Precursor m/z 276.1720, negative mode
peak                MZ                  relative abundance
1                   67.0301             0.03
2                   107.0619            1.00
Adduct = [M-H]-
Neutral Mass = 277.1790
Candidate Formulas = C15H23N3O2 (+0.9 ppm), C12H24FN3O3 (-3.2 ppm), C14H28ClNO2 (-5.7 ppm), C8H20FN9O (+6.5 ppm); 8 CHNOPSFCl formulas within 10 ppm
Formula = C15H23N3O2
Precursor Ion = C15H22N3O2-
Smiles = Cc1cc(NC(=O)NC2CC(C)(C)OC2(C)C)ccn1
Instrument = Bruker timsTOF Pro 2
Collision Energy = 60 eV
Ccs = 184.4
